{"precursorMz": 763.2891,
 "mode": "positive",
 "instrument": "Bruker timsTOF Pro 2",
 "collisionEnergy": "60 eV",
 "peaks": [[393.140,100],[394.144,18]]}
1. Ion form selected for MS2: [2M+Na]+
2. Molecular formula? C18H21F3N2O3
